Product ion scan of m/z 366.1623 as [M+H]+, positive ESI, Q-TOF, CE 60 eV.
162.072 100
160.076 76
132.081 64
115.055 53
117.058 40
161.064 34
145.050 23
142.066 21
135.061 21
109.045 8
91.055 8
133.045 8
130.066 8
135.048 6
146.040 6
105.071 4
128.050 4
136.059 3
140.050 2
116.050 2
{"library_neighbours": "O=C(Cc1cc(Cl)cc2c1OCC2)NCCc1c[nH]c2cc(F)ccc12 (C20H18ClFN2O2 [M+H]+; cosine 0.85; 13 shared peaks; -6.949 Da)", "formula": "C21H20FN3O2", "fragments": "162.072 C10H9FN+, 161.064 C10H8FN+, 160.076 C10H10NO+, 115.055 C9H7+, 109.045 C7H6F+", "smiles": "CN1C(=O)CC(C(=O)NCCc2c[nH]c3ccc(F)cc23)c2ccccc21", "name": "N-[2-(5-fluoro-1H-indol-3-yl)ethyl]-1-methyl-2-oxo-1,2,3,4-tetrahydroquinoline-4-carboxamide"}
